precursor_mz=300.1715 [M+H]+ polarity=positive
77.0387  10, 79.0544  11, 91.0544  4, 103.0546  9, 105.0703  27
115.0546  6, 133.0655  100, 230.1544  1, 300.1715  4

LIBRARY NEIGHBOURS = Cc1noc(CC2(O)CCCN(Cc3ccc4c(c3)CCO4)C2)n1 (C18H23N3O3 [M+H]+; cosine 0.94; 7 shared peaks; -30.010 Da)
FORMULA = C17H21N3O2
DIAGNOSTIC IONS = 91.0544 = benzyl/tropylium; 77.0387 = phenyl
SMILES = C1CCC(c2ncon2)N(C(=O)c2ccccc2CC)CC1
INSTRUMENT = Bruker timsTOF Pro 2
COLLISION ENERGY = 20/40/60 eV combined
CCS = 164.9
